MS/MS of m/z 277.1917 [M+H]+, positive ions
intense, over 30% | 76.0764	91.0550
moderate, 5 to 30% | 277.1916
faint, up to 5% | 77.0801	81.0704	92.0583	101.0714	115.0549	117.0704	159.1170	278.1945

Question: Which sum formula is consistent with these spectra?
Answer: C16H24N2O2
Question: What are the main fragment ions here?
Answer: 91.0550 C7H7+; 76.0764 C3H10NO+
Question: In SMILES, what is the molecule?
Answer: CN(CCO)C(=O)NC1CCC(Cc2ccccc2)C1
Question: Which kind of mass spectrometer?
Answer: Bruker timsTOF Pro 2
Question: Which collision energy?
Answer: 20/40/60 eV combined
Question: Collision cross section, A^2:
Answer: 165.9
